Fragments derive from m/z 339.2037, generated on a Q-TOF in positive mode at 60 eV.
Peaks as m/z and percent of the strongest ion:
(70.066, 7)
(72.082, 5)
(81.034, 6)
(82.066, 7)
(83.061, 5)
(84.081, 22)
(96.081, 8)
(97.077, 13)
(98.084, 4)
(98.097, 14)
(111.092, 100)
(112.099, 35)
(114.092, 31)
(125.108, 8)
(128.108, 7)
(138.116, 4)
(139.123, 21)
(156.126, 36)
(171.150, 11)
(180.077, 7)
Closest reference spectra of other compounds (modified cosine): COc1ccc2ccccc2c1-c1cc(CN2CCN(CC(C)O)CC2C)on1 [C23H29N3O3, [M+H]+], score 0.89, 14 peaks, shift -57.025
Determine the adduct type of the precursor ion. [M+H]+
Neutral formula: C16H26N4O4
MS2 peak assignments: 156.126 C8H16N2O+, 139.123 C8H15N2+, 114.092 C6H12NO+, 112.099 C6H12N2+, 111.092 C6H11N2+, 98.097 C6H12N+, 97.077 C5H9N2+, 84.081 C5H10N+
Detected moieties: amide; imide; alcohol; tertiary amine; urea; piperazine; furan
Predicted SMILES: CC(O)CN1CCN(CC(=O)NC(=O)NCc2ccco2)C(C)C1
